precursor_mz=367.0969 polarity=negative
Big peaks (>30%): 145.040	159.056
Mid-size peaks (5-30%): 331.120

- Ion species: [M+Cl]-
- Suggest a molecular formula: C19H16N4O2
- Annotated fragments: 331.120 C19H15N4O2-; 159.056 C9H7N2O-; 145.040 C8H5N2O-
- What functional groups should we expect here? amide, nitrile, benzene ring
- Report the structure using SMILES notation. CC(Cc1nc(-c2ccccc2)no1)NC(=O)c1cccc(C#N)c1
- Name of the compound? 3-cyano-N-[1-(3-phenyl-1,2,4-oxadiazol-5-yl)propan-2-yl]benzamide
- MS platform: Orbitrap ID-X
- Energy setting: NCE 20%
